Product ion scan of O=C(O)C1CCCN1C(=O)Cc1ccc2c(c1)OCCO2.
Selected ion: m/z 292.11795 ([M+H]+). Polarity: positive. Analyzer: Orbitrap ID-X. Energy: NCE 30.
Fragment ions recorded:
116.07018 <100> | 149.05928 <78> | 70.06477 <61>
